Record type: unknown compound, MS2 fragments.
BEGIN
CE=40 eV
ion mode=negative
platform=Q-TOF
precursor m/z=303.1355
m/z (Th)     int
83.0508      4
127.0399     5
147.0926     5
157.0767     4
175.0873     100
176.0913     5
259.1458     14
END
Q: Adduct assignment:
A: [M-H]-
Q: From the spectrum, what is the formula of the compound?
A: C16H20N2O4
Q: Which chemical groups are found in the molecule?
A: carboxylic acid, amide, lactam, benzene ring
Q: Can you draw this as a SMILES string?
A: CC(C)(CC(=O)Nc1cccc(N2CCCC2=O)c1)C(=O)O
